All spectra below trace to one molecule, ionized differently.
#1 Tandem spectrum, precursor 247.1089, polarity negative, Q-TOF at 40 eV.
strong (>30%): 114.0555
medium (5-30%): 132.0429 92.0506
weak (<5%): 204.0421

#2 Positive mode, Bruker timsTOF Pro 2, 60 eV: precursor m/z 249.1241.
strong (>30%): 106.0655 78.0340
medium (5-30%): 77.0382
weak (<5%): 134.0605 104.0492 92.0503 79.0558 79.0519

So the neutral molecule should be 248.1162 from 247.1089 as [M-H]-; 248.1168 from 249.1241 as [M+H]+.
1. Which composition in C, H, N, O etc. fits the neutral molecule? C13H16N2O3
2. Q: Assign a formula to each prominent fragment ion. from the [M-H]- precursor, 114.0555 C5H8NO2-, 92.0506 C6H6N-
3. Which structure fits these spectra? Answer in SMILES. O=C(O)C1CCCN1C(=O)CCc1ccccn1
